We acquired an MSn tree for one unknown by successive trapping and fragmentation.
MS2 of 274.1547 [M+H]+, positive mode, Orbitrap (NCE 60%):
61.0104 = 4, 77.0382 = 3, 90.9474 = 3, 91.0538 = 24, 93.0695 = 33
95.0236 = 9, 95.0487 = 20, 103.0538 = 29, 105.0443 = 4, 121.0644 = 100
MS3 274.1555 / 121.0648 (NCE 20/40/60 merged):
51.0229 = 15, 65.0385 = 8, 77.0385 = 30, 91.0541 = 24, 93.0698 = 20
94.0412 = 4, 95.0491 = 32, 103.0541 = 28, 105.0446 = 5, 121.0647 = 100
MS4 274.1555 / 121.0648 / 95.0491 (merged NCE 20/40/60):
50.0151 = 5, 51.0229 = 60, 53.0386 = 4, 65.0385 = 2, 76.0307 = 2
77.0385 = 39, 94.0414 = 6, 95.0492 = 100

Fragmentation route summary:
C15H20N3O2+, minus C7H11N3O gives C8H9O+, minus C2H2 gives C6H7O+
- Molecular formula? C15H19N3O2
- Proposed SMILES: CC(C)Oc1ccc(C(C)NC(=O)c2cn[nH]c2)cc1
